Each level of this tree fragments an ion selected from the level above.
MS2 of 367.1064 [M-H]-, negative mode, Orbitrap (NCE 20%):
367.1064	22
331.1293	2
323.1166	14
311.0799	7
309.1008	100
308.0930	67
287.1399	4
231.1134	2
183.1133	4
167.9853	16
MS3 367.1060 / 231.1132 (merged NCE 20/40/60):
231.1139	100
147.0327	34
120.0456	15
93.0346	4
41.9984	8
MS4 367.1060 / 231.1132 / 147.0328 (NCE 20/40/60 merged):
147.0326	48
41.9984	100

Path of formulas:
C17H20ClN2O5-, minus C4H5ClO3 gives C13H15N2O2-, minus C5H10N gives C8H5NO2-
Q: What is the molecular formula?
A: C17H21ClN2O5
Q: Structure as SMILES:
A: CCC(=O)N1CCCCC1C(=O)Nc1ccc(OCC(=O)O)c(Cl)c1
